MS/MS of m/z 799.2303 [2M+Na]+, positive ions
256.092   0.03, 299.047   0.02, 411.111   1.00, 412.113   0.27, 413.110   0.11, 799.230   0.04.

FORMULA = C18H20N4O4S
GROUPS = amide; urea; benzene ring
SMILES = Cc1ccc(S(=O)(=O)n2ccc(C(=O)N3CC(N4CCNC4=O)C3)c2)cc1
INSTRUMENT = Bruker timsTOF Pro 2
COLLISION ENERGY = stepped 20/40/60 eV
CCS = 274.1
